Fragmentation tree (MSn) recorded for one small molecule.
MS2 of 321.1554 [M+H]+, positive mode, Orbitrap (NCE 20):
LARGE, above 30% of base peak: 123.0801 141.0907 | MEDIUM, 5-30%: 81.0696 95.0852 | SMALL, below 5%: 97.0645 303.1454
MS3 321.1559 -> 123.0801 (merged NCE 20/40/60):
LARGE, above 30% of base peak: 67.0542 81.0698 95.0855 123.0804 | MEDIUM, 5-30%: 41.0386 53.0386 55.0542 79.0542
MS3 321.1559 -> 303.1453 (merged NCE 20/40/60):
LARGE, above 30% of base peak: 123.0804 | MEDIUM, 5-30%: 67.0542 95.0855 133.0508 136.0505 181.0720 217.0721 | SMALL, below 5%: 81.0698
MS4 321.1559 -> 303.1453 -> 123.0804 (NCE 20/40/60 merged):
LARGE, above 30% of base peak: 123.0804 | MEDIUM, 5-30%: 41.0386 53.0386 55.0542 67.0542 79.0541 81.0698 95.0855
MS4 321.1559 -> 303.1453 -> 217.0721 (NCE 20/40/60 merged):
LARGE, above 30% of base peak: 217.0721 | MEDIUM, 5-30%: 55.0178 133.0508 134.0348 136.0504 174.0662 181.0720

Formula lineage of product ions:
C15H21N4O4+ -(C7H10N4O3)-> C8H11O+
C15H21N4O4+ -(H2O)-> C15H19N4O3+ -(C7H8N4O2)-> C8H11O+
C15H21N4O4+ -(H2O)-> C15H19N4O3+ -(C5H10O)-> C10H9N4O2+
FORMULA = C15H20N4O4
SMILES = Cn1ncc2c(=O)[nH]c(COC(=O)CCC3CCCCO3)nc21
